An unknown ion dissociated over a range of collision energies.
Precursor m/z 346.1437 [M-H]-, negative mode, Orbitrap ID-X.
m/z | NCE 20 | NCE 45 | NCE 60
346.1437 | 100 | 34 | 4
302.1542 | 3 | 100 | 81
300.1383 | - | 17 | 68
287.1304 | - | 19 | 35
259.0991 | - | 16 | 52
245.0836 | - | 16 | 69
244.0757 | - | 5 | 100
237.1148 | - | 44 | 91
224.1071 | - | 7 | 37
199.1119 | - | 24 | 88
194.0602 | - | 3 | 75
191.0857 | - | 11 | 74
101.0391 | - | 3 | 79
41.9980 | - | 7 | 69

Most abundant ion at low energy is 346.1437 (C22H20NO3-); at high energy it is 244.0757 (C17H10NO-).
FRAGMENTS	302.1542 C21H20NO-; 300.1383 C21H18NO-; 287.1304 C20H17NO-; 259.0991 C18H13NO-; 245.0836 C17H11NO-; 244.0757 C17H10NO-; 237.1148 C16H15NO-; 224.1071 C15H14NO-
FORMULA	C22H21NO3
SMILES	c1ccc(-c2[nH]c(O)c(CCCC)c(=O)c2C(=O)c2ccccc2)cc1
